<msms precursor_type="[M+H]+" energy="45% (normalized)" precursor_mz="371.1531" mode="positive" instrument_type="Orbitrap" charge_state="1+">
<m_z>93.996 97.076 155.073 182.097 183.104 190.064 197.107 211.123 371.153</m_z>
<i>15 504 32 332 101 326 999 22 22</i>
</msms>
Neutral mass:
370.1463
Formula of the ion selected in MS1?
C19H23N4O2S+
Fragment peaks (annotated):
197.107 C13H13N2+, 182.097 C13H12N+, 97.076 C5H9N2+
Formula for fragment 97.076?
C5H9N2+
Proposed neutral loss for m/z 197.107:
C6H10N2O2S
Neutral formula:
C19H22N4O2S
In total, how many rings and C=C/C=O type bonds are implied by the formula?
11
Anyone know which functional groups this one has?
sulfonamide; benzene ring; pyridine; pyrazole
Candidate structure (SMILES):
Cc1cnn(C)c1S(=O)(=O)N(C)C(C)c1cccc(-c2ccncc2)c1
